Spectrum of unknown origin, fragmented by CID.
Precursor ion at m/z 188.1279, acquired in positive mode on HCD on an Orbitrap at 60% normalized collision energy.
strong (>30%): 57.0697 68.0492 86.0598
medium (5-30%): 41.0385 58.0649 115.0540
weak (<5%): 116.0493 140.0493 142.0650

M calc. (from [M+H]+): 188.1279 - 1.0073 = 187.1206 Da
Got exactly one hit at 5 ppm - C9H17NO3, -1.2 ppm error, RDBE 2.
Top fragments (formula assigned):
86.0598 C4H8NO+, loss of C5H10O2
68.0492 C4H6N+, loss of C5H12O3
58.0649 C3H8N+, loss of C6H10O3
57.0697 C4H9+, loss of C5H9NO3; butyl cation
41.0385 C3H5+, loss of C6H13NO3
We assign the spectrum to H-Hyp(tBu)-OH, formula C9H17NO3, SMILES CC(C)(C)OC1CNC(C(=O)O)C1.
